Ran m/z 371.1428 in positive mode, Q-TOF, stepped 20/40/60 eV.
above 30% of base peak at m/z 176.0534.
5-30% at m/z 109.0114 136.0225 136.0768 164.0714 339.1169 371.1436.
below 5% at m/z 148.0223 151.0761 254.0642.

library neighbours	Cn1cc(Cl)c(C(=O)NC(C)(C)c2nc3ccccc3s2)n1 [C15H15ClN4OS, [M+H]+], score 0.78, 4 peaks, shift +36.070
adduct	[M+H]+
formula	C20H22N2O3S
fragments	339.1169 C19H19N2O2S+, 176.0534 C10H10NS+, 136.0225 C7H6NS+
rdbe	11
smiles	COc1cccc(C(OC)C(=O)NC(C)(C)c2nc3ccccc3s2)c1
name	N-[2-(1,3-benzothiazol-2-yl)propan-2-yl]-2-methoxy-2-(3-methoxyphenyl)acetamide
